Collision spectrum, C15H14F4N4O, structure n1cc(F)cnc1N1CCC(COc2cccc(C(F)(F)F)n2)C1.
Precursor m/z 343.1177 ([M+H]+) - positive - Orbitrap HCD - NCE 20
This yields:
strong (>30%): 180.093 343.115
medium (5-30%): 126.046 91.054
